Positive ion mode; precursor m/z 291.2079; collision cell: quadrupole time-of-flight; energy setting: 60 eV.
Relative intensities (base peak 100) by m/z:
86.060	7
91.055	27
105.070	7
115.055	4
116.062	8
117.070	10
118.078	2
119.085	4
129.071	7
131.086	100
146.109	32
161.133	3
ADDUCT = [M+H]+
FORMULA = C17H26N2O2
SMILES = C1COCC(C(=O)NC(C)c2ccc(C(C)(C)C)cc2)N1
